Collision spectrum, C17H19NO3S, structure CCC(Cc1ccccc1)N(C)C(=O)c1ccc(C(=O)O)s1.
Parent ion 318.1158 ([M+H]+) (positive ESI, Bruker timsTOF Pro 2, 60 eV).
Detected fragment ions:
{"peakList": [[65.0382, 4, "C5H5+"], [82.9947, 4, "C4H3S+"], [85.0103, 4, "C4H5S+"], [91.0541, 100, "C7H7+"], [110.9900, 15, "C5H3OS+"], [154.9802, 14, "C6H3O3S+"]]}
